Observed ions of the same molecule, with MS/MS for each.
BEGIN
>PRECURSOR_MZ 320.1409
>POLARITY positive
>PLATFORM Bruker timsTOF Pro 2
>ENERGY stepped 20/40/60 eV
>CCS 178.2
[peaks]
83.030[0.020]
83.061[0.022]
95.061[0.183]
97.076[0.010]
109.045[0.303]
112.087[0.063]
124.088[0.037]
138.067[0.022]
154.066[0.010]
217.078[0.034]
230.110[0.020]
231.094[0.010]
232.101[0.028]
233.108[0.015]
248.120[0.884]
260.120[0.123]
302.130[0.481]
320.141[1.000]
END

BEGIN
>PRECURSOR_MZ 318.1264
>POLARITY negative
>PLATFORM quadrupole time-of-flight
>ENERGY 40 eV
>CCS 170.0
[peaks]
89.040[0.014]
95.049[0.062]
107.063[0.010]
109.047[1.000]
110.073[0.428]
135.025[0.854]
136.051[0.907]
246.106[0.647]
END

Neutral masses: 319.1336 from 320.1409 as [M+H]+; 319.1337 from 318.1264 as [M-H]-.
Question: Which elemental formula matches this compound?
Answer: C16H18FN3O3
Question: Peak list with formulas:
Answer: from the [M+H]+ precursor, 302.130 C16H17FN3O2+; 260.120 C14H15FN3O+; 248.120 C13H15FN3O+; 109.045 C7H6F+; 95.061 C5H7N2+
Question: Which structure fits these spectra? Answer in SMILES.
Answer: Cc1nn(CCC(=O)O)c(C)c1NC(=O)Cc1cccc(F)c1
